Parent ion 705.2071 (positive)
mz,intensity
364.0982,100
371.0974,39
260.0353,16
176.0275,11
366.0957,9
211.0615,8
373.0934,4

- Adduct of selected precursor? [2M+Na]+
- Determine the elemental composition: C19H19NO3S
- What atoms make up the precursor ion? C38H38N2NaO6S2+
- Which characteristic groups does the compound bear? methoxy; benzene ring
- Molecular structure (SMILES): c1(-c2nc(CS(=O)CCc3ccccc3)co2)ccc(OC)cc1
- Which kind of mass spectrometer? Bruker timsTOF Pro 2
- CE: 40 eV
- Collision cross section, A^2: 257.2
